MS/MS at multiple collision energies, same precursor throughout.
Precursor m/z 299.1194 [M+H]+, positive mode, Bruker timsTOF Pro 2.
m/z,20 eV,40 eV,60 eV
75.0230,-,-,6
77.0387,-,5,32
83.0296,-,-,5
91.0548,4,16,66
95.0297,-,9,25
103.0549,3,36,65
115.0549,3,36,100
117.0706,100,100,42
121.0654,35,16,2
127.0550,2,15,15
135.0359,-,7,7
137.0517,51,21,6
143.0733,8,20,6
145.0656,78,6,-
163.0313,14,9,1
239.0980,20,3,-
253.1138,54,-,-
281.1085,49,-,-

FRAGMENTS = 281.1085 C17H14FN2O+, 253.1138 C16H14FN2+, 163.0313 C8H4FN2O+, 137.0517 C7H6FN2+, 95.0297 C6H4F+, 91.0548 C7H7+, 77.0387 C6H5+
FORMULA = C17H15FN2O2
SMILES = OC(Cc1ccccc1)Cc1nc(-c2ccc(F)cc2)no1
NAME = 1-[3-(4-fluorophenyl)-1,2,4-oxadiazol-5-yl]-3-phenylpropan-2-ol
